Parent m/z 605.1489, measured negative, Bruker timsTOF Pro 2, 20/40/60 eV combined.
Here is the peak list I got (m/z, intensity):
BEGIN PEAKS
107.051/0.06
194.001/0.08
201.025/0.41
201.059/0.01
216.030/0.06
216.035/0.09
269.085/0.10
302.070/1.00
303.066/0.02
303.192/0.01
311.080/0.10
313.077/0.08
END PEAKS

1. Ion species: [2M-H]-
2. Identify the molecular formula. C12H17NO6S
3. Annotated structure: CCC(NS(=O)(=O)c1ccc(OC)cc1OC)C(=O)O
4. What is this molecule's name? (2R)-2-(2,4-dimethoxybenzenesulfonamido)butanoic acid
